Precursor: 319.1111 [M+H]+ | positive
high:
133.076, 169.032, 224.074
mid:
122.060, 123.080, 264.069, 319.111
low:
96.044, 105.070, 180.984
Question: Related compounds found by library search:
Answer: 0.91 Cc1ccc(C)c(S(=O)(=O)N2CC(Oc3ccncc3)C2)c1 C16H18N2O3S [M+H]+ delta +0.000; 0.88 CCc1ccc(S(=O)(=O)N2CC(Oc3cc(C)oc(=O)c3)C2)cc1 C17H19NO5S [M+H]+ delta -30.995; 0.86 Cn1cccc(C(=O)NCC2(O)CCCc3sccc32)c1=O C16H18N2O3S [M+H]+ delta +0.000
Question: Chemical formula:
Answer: C16H18N2O3S
Question: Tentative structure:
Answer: Cc1ccc(S(=O)(=O)N2CC(Oc3cccnc3)C2)cc1C
Question: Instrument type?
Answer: Orbitrap ID-X
Question: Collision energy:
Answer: NCE 30
